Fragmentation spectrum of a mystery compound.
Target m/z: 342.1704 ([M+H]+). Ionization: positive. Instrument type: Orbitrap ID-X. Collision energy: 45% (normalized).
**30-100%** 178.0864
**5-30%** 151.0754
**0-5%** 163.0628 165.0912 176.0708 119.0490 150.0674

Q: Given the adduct [M+H]+, what is the neutral mass? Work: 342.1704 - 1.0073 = 341.1631 Da.
The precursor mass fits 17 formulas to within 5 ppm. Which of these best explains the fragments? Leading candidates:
C13H23N7O2S -0.8 ppm, 100%
C20H23NO4 +1.2 ppm, 100%
C17H24FNO5 -2.1 ppm, 100%
Equal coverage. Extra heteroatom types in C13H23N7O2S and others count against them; C20H23NO4 stands (+1.2 ppm, RDBE 10).
The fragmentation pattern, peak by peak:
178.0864 C10H12NO2+, loss of C10H12O2
165.0912 C10H13O2+, loss of C10H11NO2
163.0628 C9H9NO2+, loss of C11H15O2
151.0754 C9H11O2+, loss of C11H13NO2
Fragment-to-structure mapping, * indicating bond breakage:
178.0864 *C1c2cc(OC)c(O)cc2CCN1*
165.0912 *Cc1ccc(OC)c(OC)c1C*
The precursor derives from (+)-Corypalmine (C20H23NO4), SMILES c1c(O)c(OC)cc2c1CCN1Cc3c(ccc(OC)c3OC)CC21.
